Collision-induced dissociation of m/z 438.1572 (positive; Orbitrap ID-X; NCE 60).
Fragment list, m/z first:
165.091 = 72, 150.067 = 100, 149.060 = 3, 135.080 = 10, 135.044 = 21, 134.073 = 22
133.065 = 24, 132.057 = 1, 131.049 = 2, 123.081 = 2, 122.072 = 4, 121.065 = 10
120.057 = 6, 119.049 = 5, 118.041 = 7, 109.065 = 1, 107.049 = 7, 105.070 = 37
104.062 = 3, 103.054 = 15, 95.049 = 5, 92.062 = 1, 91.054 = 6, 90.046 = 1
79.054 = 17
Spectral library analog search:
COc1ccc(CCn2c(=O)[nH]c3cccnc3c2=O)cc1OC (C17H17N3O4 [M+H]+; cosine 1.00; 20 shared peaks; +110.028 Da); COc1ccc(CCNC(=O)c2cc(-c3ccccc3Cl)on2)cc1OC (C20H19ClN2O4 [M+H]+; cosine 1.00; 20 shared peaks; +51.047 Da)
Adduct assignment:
[M+H]+
Which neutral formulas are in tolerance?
C22H20FN5O4 (0.0 ppm), C21H28Cl2F3NO (-0.2 ppm), C15H26ClFN7O3P (-1.8 ppm), C24H27Cl2F2N (+2.4 ppm); 99 CHNOPSFCl formulas within 5 ppm
Formula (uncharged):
C22H20FN5O4
What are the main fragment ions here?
165.091 C10H13O2+, 135.044 C8H7O2+, 133.065 C9H9O+, 105.070 C8H9+, 79.054 C6H7+
Structurally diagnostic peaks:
121.065 = methoxybenzyl; 107.049 = hydroxybenzyl; 91.054 = benzyl/tropylium
What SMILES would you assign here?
COc1ccc(CCNc2ncc3c(=O)n(-c4cccc(F)c4)c(=O)[nH]c3n2)cc1OC
